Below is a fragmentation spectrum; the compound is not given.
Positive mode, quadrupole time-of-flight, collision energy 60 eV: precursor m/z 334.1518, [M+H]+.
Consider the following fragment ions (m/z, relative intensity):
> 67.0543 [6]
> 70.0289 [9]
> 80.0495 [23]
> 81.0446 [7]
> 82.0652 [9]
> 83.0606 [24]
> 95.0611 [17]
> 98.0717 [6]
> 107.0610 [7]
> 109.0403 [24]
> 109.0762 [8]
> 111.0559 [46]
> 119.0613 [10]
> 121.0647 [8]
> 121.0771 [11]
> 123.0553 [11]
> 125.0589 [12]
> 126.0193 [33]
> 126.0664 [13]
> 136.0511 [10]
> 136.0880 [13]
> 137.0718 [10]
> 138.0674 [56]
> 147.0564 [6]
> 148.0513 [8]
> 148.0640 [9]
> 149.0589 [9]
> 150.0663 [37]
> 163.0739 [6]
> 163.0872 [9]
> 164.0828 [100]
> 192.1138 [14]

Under [M+H]+, neutral M equals 334.1518 - 1.0073 = 333.1445 Da.
At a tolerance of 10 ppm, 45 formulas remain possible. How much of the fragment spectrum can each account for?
C15H19N5O4 +2.5 ppm, 100%
C13H21F2N5OS +3.1 ppm, 100%
C10H17F2N9O2 -8.4 ppm, 100%
Rather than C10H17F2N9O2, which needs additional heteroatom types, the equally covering C15H19N5O4 is selected (+2.5 ppm, RDBE 9).
So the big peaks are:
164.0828 C8H10N3O+, loss of C7H10N2O3
150.0663 C7H8N3O+, loss of C8H12N2O3
138.0674 C6H8N3O+, loss of C9H12N2O3
126.0193 C5H4NO3+, loss of C10H16N4O
111.0559 C5H7N2O+, loss of C10H13N3O3
Formula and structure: C15H19N5O4; COc1cc(C(=O)NC2CCCN(c3nccn(C)c3=O)C2)on1
